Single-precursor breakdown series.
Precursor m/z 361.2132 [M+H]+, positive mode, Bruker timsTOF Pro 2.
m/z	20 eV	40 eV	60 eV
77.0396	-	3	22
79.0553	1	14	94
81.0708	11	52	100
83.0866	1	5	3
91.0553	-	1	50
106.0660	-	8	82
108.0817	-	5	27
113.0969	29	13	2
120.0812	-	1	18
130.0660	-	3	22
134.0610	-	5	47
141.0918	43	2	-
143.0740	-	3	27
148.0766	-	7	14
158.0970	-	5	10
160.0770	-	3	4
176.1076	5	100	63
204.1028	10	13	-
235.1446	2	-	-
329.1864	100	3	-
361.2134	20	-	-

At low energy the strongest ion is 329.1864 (C19H25N2O3+), but at high energy 81.0708 (C6H9+) outgrows it.
FRAGMENTS	329.1864 C19H25N2O3+; 204.1028 C12H14NO2+; 176.1076 C11H14NO+; 158.0970 C11H12N+; 148.0766 C9H10NO+; 143.0740 C10H9N+; 141.0918 C8H13O2+; 134.0610 C8H8NO+
FORMULA	C20H28N2O4
SMILES	COCCC1(C(=O)NCc2cccc(NC(=O)C3CCCO3)c2)CCC1
NAME	N-[3-({[1-(2-methoxyethyl)cyclobutyl]formamido}methyl)phenyl]oxolane-2-carboxamide
